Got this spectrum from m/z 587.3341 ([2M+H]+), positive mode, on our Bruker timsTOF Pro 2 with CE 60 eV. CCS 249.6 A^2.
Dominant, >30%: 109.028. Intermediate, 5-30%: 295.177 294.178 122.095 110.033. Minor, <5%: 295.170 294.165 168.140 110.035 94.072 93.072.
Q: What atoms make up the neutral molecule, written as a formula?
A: C16H23NO4
Q: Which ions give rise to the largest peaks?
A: 122.095 C8H12N+, 109.028 C6H5O2+
Q: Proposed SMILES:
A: CCOC1CC(O)C12CCN(C(=O)c1ccoc1C)CC2
